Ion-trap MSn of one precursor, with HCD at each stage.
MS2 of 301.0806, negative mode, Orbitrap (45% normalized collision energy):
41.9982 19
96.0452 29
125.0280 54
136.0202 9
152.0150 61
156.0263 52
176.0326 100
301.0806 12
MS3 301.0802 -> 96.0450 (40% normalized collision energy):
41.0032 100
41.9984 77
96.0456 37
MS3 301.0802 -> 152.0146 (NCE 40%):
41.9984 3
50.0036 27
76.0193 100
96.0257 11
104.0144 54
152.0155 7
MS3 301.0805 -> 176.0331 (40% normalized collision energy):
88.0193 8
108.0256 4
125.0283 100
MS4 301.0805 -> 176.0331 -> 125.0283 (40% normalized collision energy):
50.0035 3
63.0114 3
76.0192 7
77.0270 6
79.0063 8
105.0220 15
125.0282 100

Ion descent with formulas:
C13H12F3N2O3- -(C8H6F3NO2)-> C5H6NO-
C13H12F3N2O3- -(C6H7NO2)-> C7H5F3NO- -(CHF2)-> C6H4FNO-
Which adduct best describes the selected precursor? [M-H]-
What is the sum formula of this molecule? C13H13F3N2O3
Which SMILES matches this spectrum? C1CCC(C(=O)Nc2ccc(OC(F)F)c(F)c2)NC1=O
